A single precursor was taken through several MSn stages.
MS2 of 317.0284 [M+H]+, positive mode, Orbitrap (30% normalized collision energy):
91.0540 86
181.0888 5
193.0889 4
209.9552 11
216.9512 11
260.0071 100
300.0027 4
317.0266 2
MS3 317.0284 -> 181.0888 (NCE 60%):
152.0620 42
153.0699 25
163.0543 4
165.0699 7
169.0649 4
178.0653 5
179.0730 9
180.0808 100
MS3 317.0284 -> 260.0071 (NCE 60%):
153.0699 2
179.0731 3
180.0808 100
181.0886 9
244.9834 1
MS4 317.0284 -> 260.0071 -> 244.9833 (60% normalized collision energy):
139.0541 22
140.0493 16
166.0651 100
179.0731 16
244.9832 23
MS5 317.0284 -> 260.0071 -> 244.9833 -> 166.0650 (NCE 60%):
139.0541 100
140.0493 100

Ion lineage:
C15H14BrN2O+ -(C2H3BrNO)-> C13H11N+
C15H14BrN2O+ -(C2H3NO)-> C13H11BrN+ -(CH3)-> C12H8BrN+
{"formula": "C15H13BrN2O", "class": "Organic acids and derivatives > Carboxylic acids and derivatives > Amino acids, peptides, and analogues", "smiles": "O=C1CNC(c2ccccc2)c2cc(Br)ccc2N1"}
